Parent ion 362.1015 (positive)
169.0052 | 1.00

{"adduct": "[M+H]+", "neutral_mass": "361.0942", "formula": "C16H16ClN5O3", "smiles": "c1cc(-c2nnc(NC(=O)c3cc(Cl)ccc3OC)o2)n(C(C)C)n1", "instrument": "Orbitrap ID-X", "collision_energy": "NCE 30%"}
